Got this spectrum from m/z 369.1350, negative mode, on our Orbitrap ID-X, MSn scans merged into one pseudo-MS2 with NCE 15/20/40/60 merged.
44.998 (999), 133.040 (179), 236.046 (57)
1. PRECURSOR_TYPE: [M+HCOO]-
2. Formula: C13H20N6O2S
3. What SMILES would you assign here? CN(C1CCN(c2ncnc3ncn(C)c23)CC1)S(C)(=O)=O
